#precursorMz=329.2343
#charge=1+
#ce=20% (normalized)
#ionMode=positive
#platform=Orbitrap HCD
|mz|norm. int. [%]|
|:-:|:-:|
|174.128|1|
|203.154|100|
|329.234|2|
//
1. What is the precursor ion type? [M+H]+
2. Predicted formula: C19H28N4O
3. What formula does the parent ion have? C19H29N4O+
4. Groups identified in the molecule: primary amine, tertiary amine, benzene ring, pyrrolidine
5. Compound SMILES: CC(c1nc(C(C)(C)C)no1)N1CC(CN)C(c2ccccc2)C1
